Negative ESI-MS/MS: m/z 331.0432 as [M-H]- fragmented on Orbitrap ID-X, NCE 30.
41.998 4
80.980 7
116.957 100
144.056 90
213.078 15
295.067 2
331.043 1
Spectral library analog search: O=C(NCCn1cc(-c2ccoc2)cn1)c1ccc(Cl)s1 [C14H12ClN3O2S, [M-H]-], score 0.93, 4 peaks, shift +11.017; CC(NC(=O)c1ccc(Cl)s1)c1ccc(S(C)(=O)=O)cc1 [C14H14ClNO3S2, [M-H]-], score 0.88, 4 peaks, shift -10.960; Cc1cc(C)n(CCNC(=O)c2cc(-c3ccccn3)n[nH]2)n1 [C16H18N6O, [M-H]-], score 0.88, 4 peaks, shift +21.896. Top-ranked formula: C15H13ClN4OS. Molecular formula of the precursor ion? C15H12ClN4OS-. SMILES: O=C(NCCn1ccc(-c2ccncc2)n1)c1ccc(Cl)s1.
